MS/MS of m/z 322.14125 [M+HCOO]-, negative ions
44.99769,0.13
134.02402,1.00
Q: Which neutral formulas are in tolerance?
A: C14H19N3O3 (+1.5 ppm), C12H21F2N3S (+2.2 ppm), C11H20FN3O4 (-2.7 ppm); 5 CHNOPSFCl formulas within 5 ppm
Q: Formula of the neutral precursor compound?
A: C14H19N3O3
Q: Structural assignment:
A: NCCOc1ccc(NC(=O)C2CCC(=O)NC2)cc1
Q: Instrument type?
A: Orbitrap ID-X
Q: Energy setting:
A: NCE 60
